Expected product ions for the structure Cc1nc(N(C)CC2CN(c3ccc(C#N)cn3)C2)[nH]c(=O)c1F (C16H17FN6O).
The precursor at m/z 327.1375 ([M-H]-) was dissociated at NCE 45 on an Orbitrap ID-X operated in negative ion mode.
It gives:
- strong, > 30 %: 118.0403 / 156.0569 [C9H6N3-] / 196.0881
- medium, 5–30 %: 127.0307 [C8H3N2-] / 327.1366 [C16H16FN6O-]
- weak, ≤ 5 %: 91.0294
